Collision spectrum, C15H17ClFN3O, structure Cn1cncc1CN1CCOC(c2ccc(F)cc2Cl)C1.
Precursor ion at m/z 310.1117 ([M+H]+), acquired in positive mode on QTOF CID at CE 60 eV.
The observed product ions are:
162.072 37 C10H9FN+
148.057 67 C9H7FN+
143.007 100 C7H5ClF+
121.046 21 C8H6F+
109.045 14 C7H6F+
101.039 24
95.061 48
83.061 76 C4H7N2+
Collision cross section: 173.1
